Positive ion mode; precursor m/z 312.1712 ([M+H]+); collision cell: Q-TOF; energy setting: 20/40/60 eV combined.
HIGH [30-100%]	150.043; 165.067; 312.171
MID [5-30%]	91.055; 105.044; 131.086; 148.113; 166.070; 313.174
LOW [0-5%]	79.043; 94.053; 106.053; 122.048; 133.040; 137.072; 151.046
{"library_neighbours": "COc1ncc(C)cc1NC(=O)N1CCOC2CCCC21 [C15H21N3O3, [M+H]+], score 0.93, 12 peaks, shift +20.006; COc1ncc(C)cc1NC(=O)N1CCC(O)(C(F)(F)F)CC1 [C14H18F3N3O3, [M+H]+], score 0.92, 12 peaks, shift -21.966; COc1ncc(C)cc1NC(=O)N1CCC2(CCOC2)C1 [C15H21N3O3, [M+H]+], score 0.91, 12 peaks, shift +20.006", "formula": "C18H21N3O2", "fragments": "165.067 C8H9N2O2+; 150.043 C7H6N2O2+; 148.113 C10H14N+; 131.086 C10H11+; 106.053 C6H6N2+; 105.044 C6H5N2+; 94.053 C5H6N2+; 91.055 C7H7+", "diagnostic_ions": "91.055 = benzyl/tropylium", "groups": "methoxy; urea; benzene ring; pyridine; pyrrolidine", "smiles": "COc1ncc(C)cc1NC(=O)N1CCCC1c1ccccc1"}
